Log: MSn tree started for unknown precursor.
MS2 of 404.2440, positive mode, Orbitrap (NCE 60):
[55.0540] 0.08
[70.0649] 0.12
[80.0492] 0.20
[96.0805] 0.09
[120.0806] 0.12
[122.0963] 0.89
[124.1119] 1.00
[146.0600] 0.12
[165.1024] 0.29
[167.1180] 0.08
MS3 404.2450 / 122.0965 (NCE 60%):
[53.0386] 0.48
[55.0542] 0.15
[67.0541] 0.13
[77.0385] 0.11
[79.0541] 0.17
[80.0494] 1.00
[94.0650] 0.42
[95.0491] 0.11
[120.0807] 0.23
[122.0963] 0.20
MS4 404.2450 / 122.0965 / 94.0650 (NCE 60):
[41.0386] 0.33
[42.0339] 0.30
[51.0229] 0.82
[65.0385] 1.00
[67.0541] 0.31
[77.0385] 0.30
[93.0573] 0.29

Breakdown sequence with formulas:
C24H30N5O+, minus C16H18N4O gives C8H12N+, minus C2H4 gives C6H8N+
adduct: [M+H]+
formula: C24H29N5O
smiles: O=C(NCc1cccc(Cn2cnc3ccccc32)c1)NC1CCN2CCCC2C1
